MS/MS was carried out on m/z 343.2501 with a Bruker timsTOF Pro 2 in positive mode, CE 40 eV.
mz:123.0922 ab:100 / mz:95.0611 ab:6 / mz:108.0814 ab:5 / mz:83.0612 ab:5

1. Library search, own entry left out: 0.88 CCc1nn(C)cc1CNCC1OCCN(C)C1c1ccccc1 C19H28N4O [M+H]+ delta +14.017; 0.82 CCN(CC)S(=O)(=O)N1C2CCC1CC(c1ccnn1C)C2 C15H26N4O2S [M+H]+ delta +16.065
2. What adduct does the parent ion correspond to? [M+H]+
3. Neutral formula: C20H30N4O
4. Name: 2-methyl-N-[2-(1-methyl-1H-pyrazol-4-yl)propan-2-yl]-3-[(3-methylbutan-2-yl)amino]benzamide
5. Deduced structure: Cc1c(NC(C)C(C)C)cccc1C(=O)NC(C)(C)c1cnn(C)c1
